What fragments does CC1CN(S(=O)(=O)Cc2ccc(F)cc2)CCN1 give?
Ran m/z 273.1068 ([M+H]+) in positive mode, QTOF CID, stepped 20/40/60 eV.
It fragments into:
m/z 83.030, intensità 100
m/z 99.092, intensità 33 C5H11N2+
m/z 109.045, intensità 1000 C7H6F+
m/z 189.140, intensità 33
m/z 209.145, intensità 137
